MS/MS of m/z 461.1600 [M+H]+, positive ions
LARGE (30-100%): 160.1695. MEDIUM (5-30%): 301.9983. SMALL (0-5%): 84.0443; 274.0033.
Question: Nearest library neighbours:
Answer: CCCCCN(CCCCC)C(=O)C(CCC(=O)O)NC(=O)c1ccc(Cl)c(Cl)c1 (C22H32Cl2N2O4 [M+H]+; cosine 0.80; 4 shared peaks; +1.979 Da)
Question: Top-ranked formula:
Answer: C21H30Cl2N2O5
Question: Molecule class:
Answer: Organic acids and derivatives > Carboxylic acids and derivatives > Amino acids, peptides, and analogues
Question: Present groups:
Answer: carboxylic acid, amide, methoxy, benzene ring, aryl chloride
Question: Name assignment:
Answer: Loxiglumide
Question: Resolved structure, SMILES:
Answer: CCCCCN(CCCOC)C(=O)C(CCC(=O)O)NC(=O)c1ccc(Cl)c(Cl)c1
Question: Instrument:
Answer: Orbitrap ID-X
Question: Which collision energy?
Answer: NCE 15
